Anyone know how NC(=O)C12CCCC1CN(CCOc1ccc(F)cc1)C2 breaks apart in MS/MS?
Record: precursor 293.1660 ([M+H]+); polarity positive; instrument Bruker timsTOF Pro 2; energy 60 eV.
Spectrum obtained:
ABUNDANT (30-100%): 80.0511, 108.0811 [C7H10N+] | LESS ABUNDANT (5-30%): 79.0543 [C6H7+], 81.0701 [C6H9+], 91.0543 [C7H7+], 94.0659, 109.0452 [C7H6F+], 112.0762 [C6H10NO+]
CCS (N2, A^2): 169.4
